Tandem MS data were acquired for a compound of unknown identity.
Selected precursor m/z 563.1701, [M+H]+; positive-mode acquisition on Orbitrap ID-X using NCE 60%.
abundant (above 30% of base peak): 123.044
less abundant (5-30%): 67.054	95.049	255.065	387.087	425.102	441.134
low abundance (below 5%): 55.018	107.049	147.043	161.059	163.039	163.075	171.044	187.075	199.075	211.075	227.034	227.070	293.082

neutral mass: 562.1628
precursor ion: C34H27O8+
fragments: 441.134 C27H21O6+; 387.087 C23H15O6+; 255.065 C15H11O4+; 123.044 C7H7O2+; 95.049 C6H7O+
formula: C34H26O8
rdbe: 22
class: 2-arylbenzofuran flavonoids
groups: phenol, benzene ring, furan
name: Albanol A
smiles: CC1=CC2c3c(O)cc(-c4cc5ccc(O)cc5o4)cc3OC3(c4ccc(O)cc4O)Oc4cc(O)ccc4C(C1)C23
